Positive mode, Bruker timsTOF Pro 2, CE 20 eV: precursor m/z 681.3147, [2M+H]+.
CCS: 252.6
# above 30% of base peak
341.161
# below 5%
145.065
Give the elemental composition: C18H20N4O3. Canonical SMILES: O=C(NC1CC(C(=O)O)CC1n1ccnn1)c1ccc2c(c1)CCC2.
